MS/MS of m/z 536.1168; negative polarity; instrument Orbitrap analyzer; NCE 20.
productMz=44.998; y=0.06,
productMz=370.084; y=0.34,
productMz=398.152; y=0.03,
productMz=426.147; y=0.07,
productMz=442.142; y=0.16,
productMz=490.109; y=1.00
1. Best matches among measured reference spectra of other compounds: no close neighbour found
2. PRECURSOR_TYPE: [M+HCOO]-
3. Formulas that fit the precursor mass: C22H25N3O6S2 (+0.2 ppm), C25H21F4NO3S (+1.6 ppm), C21H30ClNO6S2 (-3.5 ppm), C32H23Cl2N (-4.4 ppm); 197 CHNOPSFCl formulas within 5 ppm
4. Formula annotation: C22H25N3O6S2
5. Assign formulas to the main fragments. 490.109 C22H24N3O6S2-
6. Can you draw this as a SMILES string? COc1ccc(N2C(=O)C(C)(C)CS2(=O)=O)cc1S(=O)(=O)NCCc1c[nH]c2ccccc12
